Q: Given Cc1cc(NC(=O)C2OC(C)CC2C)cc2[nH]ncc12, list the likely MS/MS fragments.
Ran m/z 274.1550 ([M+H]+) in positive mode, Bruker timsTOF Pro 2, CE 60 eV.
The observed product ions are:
- ABUNDANT [over 30%]: 133.064,104.050,131.061 [C8H7N2+],148.088 [C8H10N3+]
- LESS ABUNDANT [5 to 30%]: 121.076,119.061 [C7H7N2+],132.068 [C8H8N2+],77.039 [C6H5+],146.072 [C8H8N3+],94.066 [C6H8N+],106.053,147.080,174.067 [C9H8N3O+],92.050,159.043
CCS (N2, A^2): 172.3
